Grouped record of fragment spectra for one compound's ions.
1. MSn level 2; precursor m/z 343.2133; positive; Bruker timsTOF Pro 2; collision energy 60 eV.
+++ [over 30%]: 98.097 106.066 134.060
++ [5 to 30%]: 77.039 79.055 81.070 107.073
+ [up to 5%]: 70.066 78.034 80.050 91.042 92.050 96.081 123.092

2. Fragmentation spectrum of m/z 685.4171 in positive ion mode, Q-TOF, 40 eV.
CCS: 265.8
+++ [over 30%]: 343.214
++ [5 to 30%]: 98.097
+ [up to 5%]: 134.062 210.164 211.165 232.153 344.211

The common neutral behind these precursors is 342.2060 from 343.2133 as [M+H]+; 342.2049 from 685.4171 as [2M+H]+.
Q: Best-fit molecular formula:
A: C19H26N4O2
Q: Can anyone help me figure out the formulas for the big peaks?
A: from the [2M+H]+ precursor, 343.214 C19H27N4O2+, 98.097 C6H12N+
Q: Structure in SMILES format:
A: Cc1ccc(CC(=O)N2CCCCCC2c2noc(C(C)C)n2)cn1
